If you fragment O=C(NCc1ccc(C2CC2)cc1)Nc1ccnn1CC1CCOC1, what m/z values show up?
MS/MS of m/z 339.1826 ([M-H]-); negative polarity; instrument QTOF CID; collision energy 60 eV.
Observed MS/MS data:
Dominant	81.034; 82.041 [C3H4N3-]
Intermediate	94.042 [C4H4N3-]; 136.087 [C7H10N3-]
Minor	65.015 [C3HN2-]; 132.056 [C7H6N3-]; 134.072 [C7H8N3-]
